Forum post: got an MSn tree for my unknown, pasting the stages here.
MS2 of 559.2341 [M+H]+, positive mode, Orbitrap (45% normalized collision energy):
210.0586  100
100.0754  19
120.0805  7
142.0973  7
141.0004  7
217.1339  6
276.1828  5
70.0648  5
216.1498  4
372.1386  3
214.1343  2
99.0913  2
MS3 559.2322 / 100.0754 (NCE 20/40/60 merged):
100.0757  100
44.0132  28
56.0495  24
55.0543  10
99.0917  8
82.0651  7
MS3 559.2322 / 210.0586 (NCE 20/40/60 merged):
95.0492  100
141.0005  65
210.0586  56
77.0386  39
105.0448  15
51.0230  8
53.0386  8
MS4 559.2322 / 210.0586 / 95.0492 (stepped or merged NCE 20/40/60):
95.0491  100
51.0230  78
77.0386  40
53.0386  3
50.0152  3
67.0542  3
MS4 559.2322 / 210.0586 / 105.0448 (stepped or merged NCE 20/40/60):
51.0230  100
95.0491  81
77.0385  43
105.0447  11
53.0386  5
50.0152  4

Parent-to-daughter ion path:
C26H35N6O6S+, minus C21H25N5O5S gives C5H10NO+
C26H35N6O6S+, minus C16H23N5O4 gives C10H12NO2S+
formula: C26H34N6O6S
smiles: NC(N)=NCCCCC(=O)Nc1ccc(CC(NC(=O)C2CCCN2S(=O)(=O)c2ccccc2)C(=O)O)cc1
